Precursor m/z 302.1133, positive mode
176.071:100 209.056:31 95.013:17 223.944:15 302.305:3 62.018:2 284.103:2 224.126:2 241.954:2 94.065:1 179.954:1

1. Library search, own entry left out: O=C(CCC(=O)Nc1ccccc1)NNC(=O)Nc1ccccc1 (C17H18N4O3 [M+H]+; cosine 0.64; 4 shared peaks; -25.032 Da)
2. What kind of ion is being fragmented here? [M+H]+
3. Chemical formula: C15H15N3O4
4. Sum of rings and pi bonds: 10
5. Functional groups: amide, benzene ring, furan
6. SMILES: O=C(CCC(=O)Nc1ccccc1)NNC(=O)c1ccco1
7. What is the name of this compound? 4-[2-(2-furoyl)hydrazino]-4-oxo-N-phenylbutanamide
8. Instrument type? Orbitrap ID-X
9. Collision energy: 15% (normalized)
